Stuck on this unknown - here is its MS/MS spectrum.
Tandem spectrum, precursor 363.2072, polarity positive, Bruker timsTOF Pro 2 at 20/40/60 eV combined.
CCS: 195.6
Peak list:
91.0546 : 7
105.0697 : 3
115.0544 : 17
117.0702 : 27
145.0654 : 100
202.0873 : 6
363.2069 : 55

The [M+H-H2O]+ assignment implies a neutral mass of 363.2072 + 17.0033 = 380.2105 Da.
Tolerance 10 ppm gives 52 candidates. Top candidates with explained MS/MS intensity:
C23H28N2O3 +1.3 ppm, 100%
C20H29FN2O4 -1.7 ppm, 100%
C18H29ClN6O +3.6 ppm, 100%
C17H29N6O2P +4.0 ppm, 100%
C16H25FN8O2 +5.4 ppm, 100%
Tie-break: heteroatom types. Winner C23H28N2O3 (+1.3 ppm, RDBE 11); runner-up C20H29FN2O4 needs more element kinds.
Explaining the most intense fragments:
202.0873 C12H12NO2+, loss of C11H15N
145.0654 C10H9O+, loss of C13H18N2O
117.0702 C9H9+, loss of C14H18N2O2
115.0544 C9H7+, loss of C14H20N2O2
105.0697 C8H9+, loss of C15H18N2O2
91.0546 C7H7+, loss of C16H20N2O2; benzyl/tropylium
Substructures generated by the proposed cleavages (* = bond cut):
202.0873 *C(=O)CNC(=O)c1ccc2c(c1)CCC2
145.0654 *C(=O)c1ccc2c(c1)CCC2
117.0702 *c1ccc2c(c1)CCC2
115.0544 *c1ccc2c(c1)CCC2
Conclusion: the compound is Cc1ccc(CC(CO)CNC(=O)CNC(=O)c2ccc3c(c2)CCC3)cc1, formula C23H28N2O3.
